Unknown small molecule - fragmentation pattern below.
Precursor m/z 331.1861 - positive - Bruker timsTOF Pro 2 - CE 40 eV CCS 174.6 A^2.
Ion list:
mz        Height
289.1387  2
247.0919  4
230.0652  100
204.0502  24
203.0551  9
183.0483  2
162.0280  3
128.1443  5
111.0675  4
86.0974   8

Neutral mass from [M+H]+: 331.1861 - 1.0073 = 330.1788 Da.
A 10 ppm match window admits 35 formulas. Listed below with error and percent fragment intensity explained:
C15H26N2O6 -0.8 ppm, 99%
C9H27N6O5P +2.3 ppm, 98%
C14H21F3N6 +2.6 ppm, 100%
C11H28ClFN6S +5.9 ppm, 98%
C11H22N8O4 +7.3 ppm, 99%
Fragment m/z 183.0483 (C7H5F2N4+) is derivable from C14H21F3N6 only; C15H26N2O6 lacks the atoms for it.
Given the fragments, C14H21F3N6 is the most plausible formula (+2.6 ppm; RDBE 6).
Peak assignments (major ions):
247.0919 C8H10F3N6+, loss of C6H12
230.0652 C8H7F3N5+, loss of C6H15N
204.0502 C6H5F3N5+, loss of C8H17N
128.1443 C8H18N+, loss of C6H4F3N5
86.0974 C5H12N+, loss of C9H10F3N5
Formula C14H21F3N6 - structure C(C)(C)N(CCNc1cc(C(F)(F)F)nc2ncnn12)C(C)C.
